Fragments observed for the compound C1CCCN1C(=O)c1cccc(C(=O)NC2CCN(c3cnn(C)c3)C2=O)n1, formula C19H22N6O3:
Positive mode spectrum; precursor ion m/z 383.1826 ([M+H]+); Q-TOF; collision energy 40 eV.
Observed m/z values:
weak (<5%)	70.066 [C4H8N+]
medium (5-30%)	78.034 [C5H4N+], 95.061 [C5H7N2+], 106.029 [C6H4NO+], 108.056 [C5H6N3+], 122.072 [C6H8N3+], 136.051 [C6H6N3O+], 136.088 [C7H10N3+], 147.092 [C9H11N2+], 202.098 [C11H12N3O+], 203.085, 246.124 [C13H16N3O2+], 268.120 [C14H14N5O+]
strong (>30%)	110.072 [C5H8N3+], 164.082 [C8H10N3O+], 175.087 [C10H11N2O+]
